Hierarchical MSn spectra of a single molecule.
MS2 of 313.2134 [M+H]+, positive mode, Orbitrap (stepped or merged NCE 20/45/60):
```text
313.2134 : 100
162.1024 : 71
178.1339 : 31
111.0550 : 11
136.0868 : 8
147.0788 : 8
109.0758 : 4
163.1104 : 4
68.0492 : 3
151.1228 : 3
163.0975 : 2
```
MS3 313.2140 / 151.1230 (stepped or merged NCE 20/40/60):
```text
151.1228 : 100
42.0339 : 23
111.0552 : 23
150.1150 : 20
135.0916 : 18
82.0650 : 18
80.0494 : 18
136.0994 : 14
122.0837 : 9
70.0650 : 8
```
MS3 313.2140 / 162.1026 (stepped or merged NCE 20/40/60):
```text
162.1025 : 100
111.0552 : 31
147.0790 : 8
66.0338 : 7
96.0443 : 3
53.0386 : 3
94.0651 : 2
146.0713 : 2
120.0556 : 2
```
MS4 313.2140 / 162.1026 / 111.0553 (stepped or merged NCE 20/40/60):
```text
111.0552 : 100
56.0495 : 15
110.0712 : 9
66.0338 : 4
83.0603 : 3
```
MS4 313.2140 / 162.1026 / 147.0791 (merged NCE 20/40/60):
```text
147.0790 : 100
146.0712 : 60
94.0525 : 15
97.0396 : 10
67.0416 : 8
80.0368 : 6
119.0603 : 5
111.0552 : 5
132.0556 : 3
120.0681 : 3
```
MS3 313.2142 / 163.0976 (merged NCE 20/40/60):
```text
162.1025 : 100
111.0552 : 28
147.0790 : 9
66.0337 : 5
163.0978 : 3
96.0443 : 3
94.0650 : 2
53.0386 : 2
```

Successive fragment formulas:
C17H25N6+, minus C8H13N3 gives C9H12N3+, minus CH3 gives C8H9N3+
C17H25N6+, minus C9H14N2 gives C8H11N4+
formula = C17H24N6
smiles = C1CN(c2ncc(C)cn2)CCN1c1cc(C)nc(C(C)C)n1
